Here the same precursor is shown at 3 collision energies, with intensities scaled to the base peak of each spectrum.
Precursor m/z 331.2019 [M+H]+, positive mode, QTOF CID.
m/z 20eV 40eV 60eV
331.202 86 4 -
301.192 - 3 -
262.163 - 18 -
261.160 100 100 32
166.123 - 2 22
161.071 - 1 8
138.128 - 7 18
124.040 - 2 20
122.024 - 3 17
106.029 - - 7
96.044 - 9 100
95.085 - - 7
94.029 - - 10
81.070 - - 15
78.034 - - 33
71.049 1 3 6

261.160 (C15H21N2O2+) rules the low-energy spectrum, and 96.044 (C5H6NO+) rules the high-energy one.
FRAGMENTS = 261.160 C15H21N2O2+; 166.123 C10H16NO+; 138.128 C9H16N+; 124.040 C6H6NO2+; 122.024 C6H4NO2+; 96.044 C5H6NO+; 81.070 C6H9+; 78.034 C5H4N+
FORMULA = C19H26N2O3
SMILES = O=C(c1ccnc(OC2CCOC2)c1)N1CCC2(CCCC2)CC1
